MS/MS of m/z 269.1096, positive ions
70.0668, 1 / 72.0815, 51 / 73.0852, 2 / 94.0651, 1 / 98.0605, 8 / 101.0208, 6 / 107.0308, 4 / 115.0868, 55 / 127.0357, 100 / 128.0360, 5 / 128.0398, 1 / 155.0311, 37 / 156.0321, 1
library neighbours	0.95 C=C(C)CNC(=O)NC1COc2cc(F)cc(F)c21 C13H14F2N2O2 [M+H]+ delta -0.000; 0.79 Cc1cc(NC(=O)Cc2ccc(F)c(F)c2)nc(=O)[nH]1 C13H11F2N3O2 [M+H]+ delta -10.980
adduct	[M+H]+
neutral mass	268.1023
candidate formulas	C13H14F2N2O2 (0.0 ppm), C18H17Cl (+1.7 ppm), C9H10F2N8 (+10.0 ppm); 22 CHNOPSFCl formulas within 10 ppm
formula	C13H14F2N2O2
fragments	127.0357 C7H5F2+, 115.0868 C5H11N2O+, 72.0815 C4H10N+
smiles	C=CCN(C)C(=O)NC1COc2cc(F)cc(F)c21
name	1-(4,6-difluoro-2,3-dihydro-1-benzofuran-3-yl)-3-methyl-3-(prop-2-en-1-yl)urea
instrument	Bruker timsTOF Pro 2
collision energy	stepped 20/40/60 eV
ccs	153.6
